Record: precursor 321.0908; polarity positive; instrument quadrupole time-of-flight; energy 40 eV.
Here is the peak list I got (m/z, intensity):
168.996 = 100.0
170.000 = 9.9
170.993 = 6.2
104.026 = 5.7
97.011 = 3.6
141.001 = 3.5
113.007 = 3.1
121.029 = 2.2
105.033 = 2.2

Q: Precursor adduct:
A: [M+H]+
Q: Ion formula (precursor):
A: C15H17N2O4S+
Q: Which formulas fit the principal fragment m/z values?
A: 168.996 C7H5O3S+, 141.001 C6H5O2S+, 113.007 C5H5OS+, 104.026 C7H4O+, 97.011 C5H5S+
Q: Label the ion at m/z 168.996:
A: C7H5O3S+
Q: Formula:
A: C15H16N2O4S
Q: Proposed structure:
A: CC(C)S(=O)(=O)c1ccccc1C(=O)Nc1cccnc1O
